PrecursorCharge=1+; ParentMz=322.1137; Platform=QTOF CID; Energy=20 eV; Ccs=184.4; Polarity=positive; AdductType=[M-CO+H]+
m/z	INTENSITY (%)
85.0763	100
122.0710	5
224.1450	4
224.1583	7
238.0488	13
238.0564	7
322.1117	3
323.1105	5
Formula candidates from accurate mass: C15H16FN5O2S (+1.3 ppm), C12H17F2N5O3S (-1.9 ppm), C12H20ClF4N3S (+3.1 ppm); 85 CHNOPSFCl formulas within 10 ppm
Give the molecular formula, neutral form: C15H16FN5O2S
Major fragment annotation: 85.0763 C4H9N2+
Functional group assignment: amide, lactam, tertiary amine, benzene ring, piperazine, aryl fluoride
Give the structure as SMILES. O=C1CN(Cc2nnc(C(=O)NCc3ccc(F)cc3)s2)CCN1
